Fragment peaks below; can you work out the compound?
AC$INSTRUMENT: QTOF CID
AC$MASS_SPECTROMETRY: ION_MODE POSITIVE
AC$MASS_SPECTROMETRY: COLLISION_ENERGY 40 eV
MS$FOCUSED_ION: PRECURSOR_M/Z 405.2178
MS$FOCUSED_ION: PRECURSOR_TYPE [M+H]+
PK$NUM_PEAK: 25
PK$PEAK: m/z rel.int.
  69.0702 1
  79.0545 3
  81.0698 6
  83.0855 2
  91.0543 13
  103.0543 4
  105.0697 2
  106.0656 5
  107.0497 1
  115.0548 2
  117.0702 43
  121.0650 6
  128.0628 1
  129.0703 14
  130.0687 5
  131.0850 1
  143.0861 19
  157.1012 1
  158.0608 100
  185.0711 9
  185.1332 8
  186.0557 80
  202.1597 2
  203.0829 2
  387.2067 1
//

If [M+H]+ is correct, the neutral compound is 405.2178 - 1.0073 = 404.2105 Da.
Note: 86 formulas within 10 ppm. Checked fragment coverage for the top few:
C18H28N8OS -0.4 ppm, 98%
C25H28N2O3 +1.3 ppm, 97%
C22H29FN2O4 -1.5 ppm, 97%
C20H29ClN6O +3.4 ppm, 97%
C19H29N6O2P +3.9 ppm, 97%
Tie-break: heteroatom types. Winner C25H28N2O3 (+1.3 ppm, RDBE 13); runner-up C18H28N8OS needs more element kinds.
Observed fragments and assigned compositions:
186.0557 C11H8NO2+, loss of C14H21NO
185.1332 C14H17+, loss of C11H12N2O3
185.0711 C11H9N2O+, loss of C14H20O2
158.0608 C10H8NO+, loss of C15H21NO2
143.0861 C11H11+, loss of C14H18N2O3
129.0703 C10H9+, loss of C15H20N2O3
117.0702 C9H9+, loss of C16H20N2O3
91.0543 C7H7+, loss of C18H22N2O3; benzyl/tropylium
81.0698 C6H9+, loss of C19H20N2O3
Substructure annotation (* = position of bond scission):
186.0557 *C(=O)Cc1cc2ccccc2[nH]c1=O
185.1332 *CC1(C(*)c2ccccc2)CCCCC1
158.0608 *Cc1cc2ccccc2[nH]c1=O
91.0543 *C(*)c1ccccc1
Result: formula C25H28N2O3, SMILES O=C(Cc1cc2ccccc2[nH]c1=O)NC(c1ccccc1)C1(CO)CCCCC1
